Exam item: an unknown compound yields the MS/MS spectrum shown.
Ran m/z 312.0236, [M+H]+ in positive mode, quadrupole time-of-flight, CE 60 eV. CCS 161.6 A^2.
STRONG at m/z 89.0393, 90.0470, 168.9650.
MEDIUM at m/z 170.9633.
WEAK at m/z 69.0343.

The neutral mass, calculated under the [M+H]+ assumption, is 312.0236 - 1.0073 = 311.0163 Da.
The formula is C13H14BrNO3 (+2.0 ppm, RDBE 7).
Assigned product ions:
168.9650 C7H6Br+, loss of C6H9NO3
90.0470 C7H6+, loss of C6H9BrNO3
89.0393 C7H5+, loss of C6H10BrNO3
69.0343 C4H5O+, loss of C9H10BrNO2
Substructures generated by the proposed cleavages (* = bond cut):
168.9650 *Cc1cccc(Br)c1
90.0470 *Cc1cccc(*)c1
89.0393 *Cc1cccc(*)c1
69.0343 *C(=O)C1CC1
Identification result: 2-{N-[(3-bromophenyl)methyl]-1-cyclopropylformamido}acetic acid (C13H14BrNO3) with SMILES O=C(O)CN(Cc1cccc(Br)c1)C(=O)C1CC1.
